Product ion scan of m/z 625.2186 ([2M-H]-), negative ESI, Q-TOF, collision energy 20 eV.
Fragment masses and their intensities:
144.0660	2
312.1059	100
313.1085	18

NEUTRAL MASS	313.1126
FORMULA	C15H17F2NO4
SMILES	O=C(O)CC1COCCN1C(=O)CCc1cccc(F)c1F
NAME	2-{4-[3-(2,3-difluorophenyl)propanoyl]morpholin-3-yl}acetic acid
